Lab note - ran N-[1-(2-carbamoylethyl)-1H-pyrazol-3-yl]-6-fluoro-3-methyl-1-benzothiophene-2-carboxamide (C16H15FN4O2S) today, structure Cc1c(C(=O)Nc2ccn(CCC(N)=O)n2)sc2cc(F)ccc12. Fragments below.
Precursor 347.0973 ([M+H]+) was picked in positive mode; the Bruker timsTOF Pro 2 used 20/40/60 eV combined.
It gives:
S [above 30% of base peak]: 110.036, 165.017, 193.012, 276.061, 330.072 | M [5-30%]: 167.033, 258.050, 347.098 | W [below 5%]: 82.041, 145.011, 152.010, 329.087
CCS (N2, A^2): 184.0
